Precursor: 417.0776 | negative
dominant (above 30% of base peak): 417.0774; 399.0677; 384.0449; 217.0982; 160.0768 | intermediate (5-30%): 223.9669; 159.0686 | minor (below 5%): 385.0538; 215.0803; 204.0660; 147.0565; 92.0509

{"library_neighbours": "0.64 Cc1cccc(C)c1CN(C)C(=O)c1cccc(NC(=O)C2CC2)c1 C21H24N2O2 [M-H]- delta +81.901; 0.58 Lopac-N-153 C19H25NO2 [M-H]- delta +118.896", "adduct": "[M-H]-", "formula": "C21H20Cl2N2O3", "smiles": "CN(C(=O)c1ccc(NC(=O)C2CC2)cc1)C1c2cc(Cl)cc(Cl)c2CC1O", "instrument": "Bruker timsTOF Pro 2", "collision_energy": "stepped 20/40/60 eV", "ccs": "208.5"}
